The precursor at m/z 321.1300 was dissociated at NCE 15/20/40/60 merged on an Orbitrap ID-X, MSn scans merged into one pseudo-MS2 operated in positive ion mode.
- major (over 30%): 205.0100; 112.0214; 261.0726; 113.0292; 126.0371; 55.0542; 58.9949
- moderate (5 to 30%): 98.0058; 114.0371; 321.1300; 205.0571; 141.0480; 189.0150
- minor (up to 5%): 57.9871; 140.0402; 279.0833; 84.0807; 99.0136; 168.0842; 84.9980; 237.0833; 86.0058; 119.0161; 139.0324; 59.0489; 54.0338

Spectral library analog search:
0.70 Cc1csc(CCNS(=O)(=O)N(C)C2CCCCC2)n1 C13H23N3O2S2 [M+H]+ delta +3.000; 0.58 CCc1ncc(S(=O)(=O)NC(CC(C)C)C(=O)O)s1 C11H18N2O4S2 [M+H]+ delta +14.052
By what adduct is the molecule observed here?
[M+H]+
exact_mass_neutral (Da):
320.1228
Give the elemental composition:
C13H24N2O3S2
Suggested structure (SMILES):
c1(C(C)CNS(=O)(=O)CC(C)(C)OC(C)C)nccs1
